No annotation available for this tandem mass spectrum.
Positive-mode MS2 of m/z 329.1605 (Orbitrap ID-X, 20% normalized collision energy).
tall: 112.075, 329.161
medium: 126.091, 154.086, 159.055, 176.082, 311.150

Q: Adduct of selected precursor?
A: [M+H]+
Q: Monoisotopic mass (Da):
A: 328.1535
Q: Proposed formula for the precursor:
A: C17H21N4O3+
Q: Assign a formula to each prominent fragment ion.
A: 311.150 C17H19N4O2+; 176.082 C9H10N3O+; 159.055 C9H7N2O+; 154.086 C8H12NO2+; 126.091 C7H12NO+; 112.075 C6H10NO+
Q: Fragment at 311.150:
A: C17H19N4O2+
Q: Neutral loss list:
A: H2O (water) to 311.150
Q: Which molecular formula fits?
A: C17H20N4O3
Q: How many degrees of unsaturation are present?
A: 10
Q: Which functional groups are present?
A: amide; piperidine; furan
Q: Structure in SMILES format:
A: CC(=O)N1CCC(C(=O)NCc2nccnc2-c2ccco2)CC1
